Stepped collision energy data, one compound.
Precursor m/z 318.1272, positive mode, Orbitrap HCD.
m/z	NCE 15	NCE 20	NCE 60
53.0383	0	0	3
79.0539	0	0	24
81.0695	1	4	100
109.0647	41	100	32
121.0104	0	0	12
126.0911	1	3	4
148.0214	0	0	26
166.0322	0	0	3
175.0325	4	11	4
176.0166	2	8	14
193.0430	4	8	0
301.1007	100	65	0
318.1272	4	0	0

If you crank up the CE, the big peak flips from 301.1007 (C16H17N2O2S+) to 81.0695 (C6H9+).
{"adduct": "[M+H]+", "fragments": "301.1007 C16H17N2O2S+, 176.0166 C9H6NOS+, 175.0325 C9H7N2S+, 148.0214 C8H6NS+, 109.0647 C7H9O+, 81.0695 C6H9+, 79.0539 C6H7+", "formula": "C16H19N3O2S", "smiles": "NC(=O)C1CCCCC1NC(=O)Cc1nsc2ccccc12"}
